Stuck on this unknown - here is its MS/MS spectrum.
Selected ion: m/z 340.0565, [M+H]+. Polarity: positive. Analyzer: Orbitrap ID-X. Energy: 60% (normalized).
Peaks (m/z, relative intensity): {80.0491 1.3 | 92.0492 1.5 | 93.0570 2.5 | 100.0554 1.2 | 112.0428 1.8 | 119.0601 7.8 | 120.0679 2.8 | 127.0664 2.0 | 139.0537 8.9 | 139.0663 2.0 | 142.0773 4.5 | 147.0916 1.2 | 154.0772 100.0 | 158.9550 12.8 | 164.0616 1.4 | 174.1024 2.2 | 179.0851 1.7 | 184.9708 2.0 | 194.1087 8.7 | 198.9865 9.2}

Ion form [M+H]+; neutral M computed as 340.0565 - 1.0073 = 339.0492.
Elemental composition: C13H15BrFN5, -0.8 ppm, RDBE 8.
Peak-by-peak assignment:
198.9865 C7H8BrN2+, loss of C6H8FN3
194.1087 C10H13FN3+, loss of C3H3BrN2
158.9550 C4H4BrN2+, loss of C9H12FN3
154.0772 C7H9FN3+, loss of C6H7BrN2
119.0601 C7H7N2+, loss of C6H9BrFN3
Assign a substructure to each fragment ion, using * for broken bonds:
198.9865 *CC(C*)Cn1cc(Br)cn1
194.1087 *CC1CN(c2ncnc(CC)c2F)C1
158.9550 *Cn1cc(Br)cn1
Our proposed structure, CCc1ncnc(N2CC(Cn3cc(Br)cn3)C2)c1F, matches the formula C13H15BrFN5.
